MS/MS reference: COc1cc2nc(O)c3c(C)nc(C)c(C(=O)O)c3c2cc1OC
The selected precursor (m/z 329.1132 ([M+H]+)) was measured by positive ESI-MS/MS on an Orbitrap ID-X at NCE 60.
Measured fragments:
strong (>30%): 91.0540 269.0921 285.0870 313.0820
medium (5-30%): 212.0944 241.0971 267.0764 268.0844
